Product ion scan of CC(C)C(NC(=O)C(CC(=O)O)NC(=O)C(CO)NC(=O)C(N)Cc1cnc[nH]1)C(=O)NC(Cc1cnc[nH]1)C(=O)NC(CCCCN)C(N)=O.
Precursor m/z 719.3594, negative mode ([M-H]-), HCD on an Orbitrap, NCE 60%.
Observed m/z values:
mass/charge: 246.1355 195.0773 175.0626 166.0981 144.1138 136.0512 95.0246 93.0455 73.0404 67.0296
Abundance: 0.42 0.24 0.25 1.00 0.24 0.26 0.24 0.50 0.24 0.28
ion: [C12H16N5O-] [C9H11N2O3-] [C8H7N4O-] [C8H12N3O-] [C6H14N3O-] [C6H6N3O-] [C4H3N2O-] [C5H5N2-] [C2H5N2O-] [C3H3N2-]
